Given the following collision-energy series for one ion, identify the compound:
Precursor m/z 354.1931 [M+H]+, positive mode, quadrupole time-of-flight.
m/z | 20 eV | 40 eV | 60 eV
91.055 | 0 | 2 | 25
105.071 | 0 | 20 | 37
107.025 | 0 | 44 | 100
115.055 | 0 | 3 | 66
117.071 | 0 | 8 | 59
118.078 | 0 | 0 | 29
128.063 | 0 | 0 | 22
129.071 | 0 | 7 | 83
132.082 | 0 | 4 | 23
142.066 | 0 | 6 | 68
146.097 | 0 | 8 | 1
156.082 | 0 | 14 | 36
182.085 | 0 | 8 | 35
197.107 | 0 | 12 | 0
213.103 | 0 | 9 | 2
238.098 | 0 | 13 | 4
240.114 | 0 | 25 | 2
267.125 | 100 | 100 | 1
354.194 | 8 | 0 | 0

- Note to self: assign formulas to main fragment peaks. 267.125 C15H15N4O+; 238.098 C14H12N3O+; 156.082 C11H10N+; 142.066 C10H8N+; 132.082 C9H10N+; 129.071 C10H9+; 128.063 C10H8+; 118.078 C9H10+
- Which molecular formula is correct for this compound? C19H23N5O2
- Output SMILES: Cc1cccc(C(CNc2ncnc3onc(C)c23)N2CCOCC2)c1
